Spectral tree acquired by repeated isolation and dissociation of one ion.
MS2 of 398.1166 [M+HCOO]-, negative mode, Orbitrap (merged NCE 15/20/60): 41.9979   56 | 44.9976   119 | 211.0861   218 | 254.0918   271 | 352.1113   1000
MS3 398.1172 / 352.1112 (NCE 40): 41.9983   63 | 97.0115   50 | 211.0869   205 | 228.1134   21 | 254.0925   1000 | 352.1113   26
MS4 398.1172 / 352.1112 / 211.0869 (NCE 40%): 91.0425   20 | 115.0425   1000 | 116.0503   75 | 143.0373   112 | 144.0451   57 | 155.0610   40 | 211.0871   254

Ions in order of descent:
C20H20N3O4S-, minus CH2O2 gives C19H18N3O2S-, minus C6H7NOS gives C13H11N2O-
Q: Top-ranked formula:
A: C19H19N3O2S
Q: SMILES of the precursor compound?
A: O=C(Cc1ccsc1)NC1CCN(C(=O)c2ccc3cc[nH]c3c2)C1
